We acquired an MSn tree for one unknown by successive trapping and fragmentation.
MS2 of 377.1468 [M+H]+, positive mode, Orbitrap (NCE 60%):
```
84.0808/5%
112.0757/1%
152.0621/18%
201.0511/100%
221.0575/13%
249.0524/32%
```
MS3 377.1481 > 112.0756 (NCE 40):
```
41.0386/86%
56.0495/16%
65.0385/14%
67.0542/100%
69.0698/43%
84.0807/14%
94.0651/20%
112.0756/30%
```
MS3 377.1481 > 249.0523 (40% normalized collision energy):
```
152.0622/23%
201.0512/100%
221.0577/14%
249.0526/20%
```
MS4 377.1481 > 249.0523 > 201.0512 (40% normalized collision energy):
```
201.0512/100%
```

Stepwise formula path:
C20H20F3N2O2+ -(C14H10F3NO)-> C6H10NO+
C20H20F3N2O2+ -(C6H12N2O)-> C14H8F3O+ -(CHFO)-> C13H7F2+
{"formula": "C20H19F3N2O2", "smiles": "C1CCCC(NC(=O)c2ccccc2-c2ccc(C(F)(F)F)cc2)C(=O)N1"}
